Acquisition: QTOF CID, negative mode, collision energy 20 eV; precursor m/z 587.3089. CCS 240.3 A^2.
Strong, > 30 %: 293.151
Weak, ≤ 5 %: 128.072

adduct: [2M-H]-
formula: C15H22N2O4
fragments: 293.151 C15H21N2O4-
groups: carboxylic acid, amide, pyrrolidine
name: 1-[2-(3,5-diethyl-1,2-oxazol-4-yl)acetyl]-3-methylpyrrolidine-3-carboxylic acid
smiles: C(C(=O)N1CCC(C)(C(=O)O)C1)c1c(CC)noc1CC
